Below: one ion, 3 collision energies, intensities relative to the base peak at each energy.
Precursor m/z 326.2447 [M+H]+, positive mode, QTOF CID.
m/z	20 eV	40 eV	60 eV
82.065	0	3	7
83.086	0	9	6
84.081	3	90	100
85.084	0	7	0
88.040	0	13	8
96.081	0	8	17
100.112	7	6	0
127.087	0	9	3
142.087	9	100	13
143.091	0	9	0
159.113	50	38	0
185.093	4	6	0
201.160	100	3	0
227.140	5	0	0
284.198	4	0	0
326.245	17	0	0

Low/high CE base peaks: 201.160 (C10H21N2O2+) / 84.081 (C5H10N+).
Annotate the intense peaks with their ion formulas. 201.160 C10H21N2O2+; 159.113 C7H15N2O2+; 142.087 C7H12NO2+; 96.081 C6H10N+; 88.040 C3H6NO2+; 84.081 C5H10N+
Which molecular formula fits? C17H31N3O3
Structure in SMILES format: CC(C)OCC(=O)N1CCC(NC(=O)NC2CCCCC2)CC1
